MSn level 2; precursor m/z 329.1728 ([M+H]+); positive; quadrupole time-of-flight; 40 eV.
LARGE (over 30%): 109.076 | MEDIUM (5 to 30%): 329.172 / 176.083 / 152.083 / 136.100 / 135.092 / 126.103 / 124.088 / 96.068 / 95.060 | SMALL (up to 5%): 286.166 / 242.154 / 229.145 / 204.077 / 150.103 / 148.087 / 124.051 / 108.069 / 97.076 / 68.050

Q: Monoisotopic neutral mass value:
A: 328.1648
Q: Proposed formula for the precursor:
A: C16H21N6O2+
Q: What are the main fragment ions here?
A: 204.077 C10H10N3O2+; 176.083 C9H10N3O+; 152.083 C7H10N3O+; 126.103 C6H12N3+; 124.088 C6H10N3+; 109.076 C6H9N2+; 96.068 C5H8N2+; 95.060 C5H7N2+
Q: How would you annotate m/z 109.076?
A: C6H9N2+
Q: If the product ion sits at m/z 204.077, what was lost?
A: C6H11N3
Q: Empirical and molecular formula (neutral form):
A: C16H20N6O2
Q: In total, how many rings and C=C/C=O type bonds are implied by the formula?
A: 10
Q: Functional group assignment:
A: amide, imidazole, pyrazole, pyrimidine
Q: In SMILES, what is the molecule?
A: O=C(Cc1c(C)nc2cc(=O)[nH]n2c1C)NCCc1cncn1C
Q: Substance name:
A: 2-{5,7-dimethyl-2-oxo-1H,2H-pyrazolo[1,5-a]pyrimidin-6-yl}-N-[2-(1-methyl-1H-imidazol-5-yl)ethyl]acetamide
